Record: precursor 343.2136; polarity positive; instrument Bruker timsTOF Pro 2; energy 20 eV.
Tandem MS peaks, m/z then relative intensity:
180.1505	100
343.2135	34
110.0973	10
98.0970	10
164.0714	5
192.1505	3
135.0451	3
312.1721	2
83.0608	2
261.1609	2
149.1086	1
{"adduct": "[M+H]+", "formula": "C19H26N4O2", "groups": "secondary amine, tertiary amine, benzene ring, piperidine, imidazole", "smiles": "CN1CCCC(CNCc2cccc3c2OCO3)C1c1cncn1C", "name": "[(1,3-dioxaindan-4-yl)methyl]({[(2R,3S)-1-methyl-2-(1-methyl-1H-imidazol-5-yl)piperidin-3-yl]methyl})amine"}
